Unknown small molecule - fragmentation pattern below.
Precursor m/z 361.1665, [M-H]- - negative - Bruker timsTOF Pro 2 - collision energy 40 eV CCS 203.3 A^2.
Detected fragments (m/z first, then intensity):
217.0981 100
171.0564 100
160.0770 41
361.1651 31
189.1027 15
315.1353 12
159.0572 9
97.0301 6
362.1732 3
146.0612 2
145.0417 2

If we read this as [M-H]-, the neutral should be 361.1665 + 1.0073 = 362.1738 Da.
64 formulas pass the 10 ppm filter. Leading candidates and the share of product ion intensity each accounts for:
C21H22N4O2 -1.4 ppm, 99%
C14H19FN10O +2.9 ppm, 97%
C18H23FN4O3 -4.5 ppm, 99%
C9H25F2N8O3P -4.8 ppm, 99%
C19H27N2O3P -5.9 ppm, 95%
Coverage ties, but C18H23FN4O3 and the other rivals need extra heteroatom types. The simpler C21H22N4O2 is right (-1.4 ppm; RDBE 13).
Fragment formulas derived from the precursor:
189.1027 C11H13N2O-, loss of C10H8N2O
171.0564 C10H7N2O-, loss of C11H14N2O
160.0770 C10H10NO-, loss of C11H11N3O
159.0572 C9H7N2O-, loss of C12H14N2O
Portions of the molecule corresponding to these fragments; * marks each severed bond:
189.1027 *N1CCN(C(=O)c2ccccc2)CC1
171.0564 *CCc1nc2ccccc2c(=O)[nH]1
159.0572 *Cc1nc2ccccc2c(=O)[nH]1
Name: 2-[2-(4-benzoylpiperazin-1-yl)ethyl]-3,4-dihydroquinazolin-4-one; Formula: C21H22N4O2; SMILES: O=C(c1ccccc1)N1CCN(CCc2nc3ccccc3c(=O)[nH]2)CC1
